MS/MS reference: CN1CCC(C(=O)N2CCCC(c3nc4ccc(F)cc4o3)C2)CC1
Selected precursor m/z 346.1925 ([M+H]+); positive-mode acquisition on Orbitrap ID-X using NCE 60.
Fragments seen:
55.054 (7) <C4H7+>; 70.065 (17) <C4H8N+>; 93.057 (12) <C6H7N+>; 98.060 (7) <C5H8NO+>; 98.096 (51) <C6H12N+>; 108.080 (34) <C7H10N+>; 126.091 (100) <C7H12NO+>; 192.082 (5) <C11H11FNO+>
